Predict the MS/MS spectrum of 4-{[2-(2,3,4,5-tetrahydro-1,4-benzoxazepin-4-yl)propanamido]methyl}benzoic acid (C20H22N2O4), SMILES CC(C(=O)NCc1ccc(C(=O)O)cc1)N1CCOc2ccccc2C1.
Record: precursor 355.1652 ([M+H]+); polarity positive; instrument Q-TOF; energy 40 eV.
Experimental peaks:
- Major, above 30% of base peak: 176.1074 [C11H14NO+]
- Moderate, 5-30%: 135.0446 [C8H7O2+] 133.0652 [C9H9O+] 105.0705 [C8H9+] 70.0658 [C4H8N+]
- Minor, below 5%: 178.0865 [C10H12NO2+] 164.1076 [C10H14NO+] 135.0807 [C9H11O+] 107.0496 [C7H7O+] 91.0549 [C7H7+] 86.0606 [C4H8NO+] 83.0609 [C4H7N2+]
